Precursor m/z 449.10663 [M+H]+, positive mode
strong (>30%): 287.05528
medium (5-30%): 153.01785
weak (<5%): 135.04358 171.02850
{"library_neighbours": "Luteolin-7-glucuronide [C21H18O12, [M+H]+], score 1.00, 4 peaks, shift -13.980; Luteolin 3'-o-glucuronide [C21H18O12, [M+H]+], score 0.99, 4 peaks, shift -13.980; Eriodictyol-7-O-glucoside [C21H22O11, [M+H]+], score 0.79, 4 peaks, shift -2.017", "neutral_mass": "448.1006", "candidate_formulas": "C15H29O9PS2 (+0.7 ppm), C10H21F5N6O4S2 (+1.7 ppm), C21H20O11 (-2.7 ppm), C15H18F2N6O6S (+3.8 ppm); 174 CHNOPSFCl formulas within 5 ppm", "formula": "C21H20O11", "precursor_ion": "C21H21O11+", "smiles": "c1(O)ccc(-c2cc(=O)c3c(O)cc(OC4OC(CO)C(O)C(O)C4O)cc3o2)cc1O", "name": "Cynaroside", "reported_from": "Cynara cardunculus, Olea europaea, Daucus carota and 391 more", "instrument": "Orbitrap ID-X", "collision_energy": "stepped or merged NCE 20/30/60"}
